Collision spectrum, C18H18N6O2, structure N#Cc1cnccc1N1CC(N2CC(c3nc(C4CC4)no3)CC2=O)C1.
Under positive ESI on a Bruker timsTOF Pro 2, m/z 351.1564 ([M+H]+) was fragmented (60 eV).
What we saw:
* (78.035,0.13)
* (104.038,0.20)
* (105.045,0.32)
* (130.041,0.07)
* (131.061,0.17)
* (132.056,1.00)
* (157.064,0.19)
* (158.072,0.32)
Ion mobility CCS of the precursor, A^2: 191.1
